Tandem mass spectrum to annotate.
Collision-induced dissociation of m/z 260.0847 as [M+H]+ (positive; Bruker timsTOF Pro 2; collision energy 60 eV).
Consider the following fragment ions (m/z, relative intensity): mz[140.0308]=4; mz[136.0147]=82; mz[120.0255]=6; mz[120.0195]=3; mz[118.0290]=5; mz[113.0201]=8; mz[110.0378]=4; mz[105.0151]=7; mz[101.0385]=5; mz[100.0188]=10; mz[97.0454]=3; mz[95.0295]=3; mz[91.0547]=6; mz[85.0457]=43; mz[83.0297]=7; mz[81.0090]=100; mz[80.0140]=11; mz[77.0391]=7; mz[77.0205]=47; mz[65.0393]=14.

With [M+H]+ as the ion type, we get M = 260.0847 - 1.0073 = 259.0774.
Mass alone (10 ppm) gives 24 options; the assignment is C10H11F2N3O3, error +2.2 ppm, RDBE 6.
Assign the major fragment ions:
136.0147 C5H2N3O2+, loss of C5H10F2O
113.0201 C6H3F2+, loss of C4H9N3O3
105.0151 C4H3F2O+, loss of C6H9N3O2
100.0188 C4H3FNO+, loss of C6H9FN2O2
85.0457 C5H6F+, loss of C5H6FN3O3
83.0297 C5H4F+, loss of C5H8FN3O3
77.0205 C3H3F2+, loss of C7H9N3O3
Taken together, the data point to O=C(O)c1cc(NC(=O)C2(C(F)F)CCC2)n[nH]1 (C10H11F2N3O3).
